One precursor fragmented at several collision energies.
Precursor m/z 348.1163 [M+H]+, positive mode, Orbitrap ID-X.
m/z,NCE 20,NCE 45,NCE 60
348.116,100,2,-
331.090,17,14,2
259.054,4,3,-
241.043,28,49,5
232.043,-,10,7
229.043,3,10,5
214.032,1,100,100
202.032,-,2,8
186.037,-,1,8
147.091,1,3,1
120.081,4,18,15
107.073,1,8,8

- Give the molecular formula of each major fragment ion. 331.090 C20H15N2OS+, 241.043 C13H9N2OS+, 229.043 C12H9N2OS+, 120.081 C8H10N+
- Empirical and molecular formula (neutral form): C20H17N3OS
- Structure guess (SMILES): Cc1cccc(NCc2nc3scc(-c4ccccc4)c3c(=O)[nH]2)c1
- What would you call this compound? 5-phenyl-2-(3-toluidinomethyl)thieno[2,3-d]pyrimidin-4(3H)-one
